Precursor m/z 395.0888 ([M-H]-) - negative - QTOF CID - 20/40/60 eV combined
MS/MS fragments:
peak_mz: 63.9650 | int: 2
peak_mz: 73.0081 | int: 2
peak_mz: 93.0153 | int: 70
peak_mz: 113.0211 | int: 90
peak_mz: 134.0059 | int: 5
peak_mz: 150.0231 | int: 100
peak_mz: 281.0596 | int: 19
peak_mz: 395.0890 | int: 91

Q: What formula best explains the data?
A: C18H18F2N2O4S
Q: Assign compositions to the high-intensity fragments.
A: 281.0596 C12H13N2O4S-, 150.0231 C4H8NO3S-, 113.0211 C6H3F2-
Q: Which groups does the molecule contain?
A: amide, sulfonamide, benzene ring, morpholine, aryl fluoride
Q: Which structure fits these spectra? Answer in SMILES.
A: O=C(NCc1ccccc1S(=O)(=O)N1CCOCC1)c1cc(F)ccc1F
Q: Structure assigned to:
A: 2,5-difluoro-N-{[2-(morpholine-4-sulfonyl)phenyl]methyl}benzamide
